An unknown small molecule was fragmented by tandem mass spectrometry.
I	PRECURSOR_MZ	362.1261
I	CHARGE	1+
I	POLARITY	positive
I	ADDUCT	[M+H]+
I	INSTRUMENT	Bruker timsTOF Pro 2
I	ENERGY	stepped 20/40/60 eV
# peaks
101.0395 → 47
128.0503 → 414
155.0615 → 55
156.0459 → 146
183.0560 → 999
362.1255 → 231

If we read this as [M+H]+, the neutral should be 362.1261 - 1.0073 = 361.1188 Da.
Exam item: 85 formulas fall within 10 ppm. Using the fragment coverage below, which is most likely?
C16H16FN5O4 +0.5 ppm, 100%
C17H20N3O4P -0.9 ppm, 100%
C18H20ClN3O3 -1.4 ppm, 100%
C19H15N5O3 +3.7 ppm, 100%
Candidate C19H15N5O3 preferred (+3.7 ppm, RDBE 15); candidates such as C16H16FN5O4 achieve the same coverage only with more heteroatom kinds.
Which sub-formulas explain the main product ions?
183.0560 C11H7N2O+, loss of C8H9N3O2
155.0615 C10H7N2+, loss of C9H9N3O3
101.0395 C8H5+, loss of C11H11N5O3
Cleaved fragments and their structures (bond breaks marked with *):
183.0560 *C(=O)c1ccccc1-c1cncnc1
155.0615 *c1ccccc1-c1cncnc1
Solution: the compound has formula C19H15N5O3 and SMILES O=C(OCCn1nc2ccccn2c1=O)c1ccccc1-c1cncnc1.
